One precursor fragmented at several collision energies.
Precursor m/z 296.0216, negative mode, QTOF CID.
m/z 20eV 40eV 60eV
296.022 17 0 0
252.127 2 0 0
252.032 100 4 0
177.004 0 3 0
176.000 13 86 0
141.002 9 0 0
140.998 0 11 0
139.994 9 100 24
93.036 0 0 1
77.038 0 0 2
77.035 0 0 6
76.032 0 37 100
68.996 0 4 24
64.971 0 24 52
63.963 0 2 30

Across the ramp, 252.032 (C9H9F3NO2S-) is the base peak at the low end and 76.032 (C6H4-) at the high end.
ADDUCT	[M-H]-
FORMULA	C10H10F3NO4S
SMILES	CN(CC(F)(F)F)S(=O)(=O)c1ccc(C(=O)O)cc1
